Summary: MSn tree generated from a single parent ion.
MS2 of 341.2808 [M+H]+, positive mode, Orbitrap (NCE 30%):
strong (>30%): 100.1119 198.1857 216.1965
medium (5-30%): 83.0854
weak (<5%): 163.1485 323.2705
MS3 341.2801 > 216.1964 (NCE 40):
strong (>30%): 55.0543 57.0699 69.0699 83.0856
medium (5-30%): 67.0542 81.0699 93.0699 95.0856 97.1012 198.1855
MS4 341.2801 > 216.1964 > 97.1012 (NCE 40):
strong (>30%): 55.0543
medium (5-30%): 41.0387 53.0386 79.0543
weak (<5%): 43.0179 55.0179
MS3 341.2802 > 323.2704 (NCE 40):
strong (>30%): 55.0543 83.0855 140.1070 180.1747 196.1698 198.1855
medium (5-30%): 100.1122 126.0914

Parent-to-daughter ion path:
C19H37N2O3+ -(C7H11NO)-> C12H26NO2+ -(C5H13NO2)-> C7H13+
C19H37N2O3+ -(H2O)-> C19H35N2O2+
1. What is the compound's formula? C19H36N2O3
2. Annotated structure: O=C(O)CCCCCCCCCCCNC(=O)NC1CCCCC1
3. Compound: CUDA
